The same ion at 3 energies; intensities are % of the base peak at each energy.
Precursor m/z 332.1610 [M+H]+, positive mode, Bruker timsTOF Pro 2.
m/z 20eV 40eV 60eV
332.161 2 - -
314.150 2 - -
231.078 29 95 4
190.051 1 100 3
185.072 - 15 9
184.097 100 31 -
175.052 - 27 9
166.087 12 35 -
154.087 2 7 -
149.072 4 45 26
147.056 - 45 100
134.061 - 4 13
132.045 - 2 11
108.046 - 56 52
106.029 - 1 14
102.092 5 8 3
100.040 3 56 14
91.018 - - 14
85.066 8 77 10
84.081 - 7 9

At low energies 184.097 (C9H14NO3+) dominates the spectrum; 147.056 (C8H7N2O+) does so at high energies.
{"fragments": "231.078 C12H11N2O3+; 185.072 C11H9N2O+; 184.097 C9H14NO3+; 175.052 C9H7N2O2+; 166.087 C9H12NO2+; 149.072 C8H9N2O+; 147.056 C8H7N2O+; 134.061 C8H8NO+", "formula": "C17H21N3O4", "smiles": "Cc1nc2cc(NC(=O)CCC(=O)NCC3CCCO3)ccc2o1"}
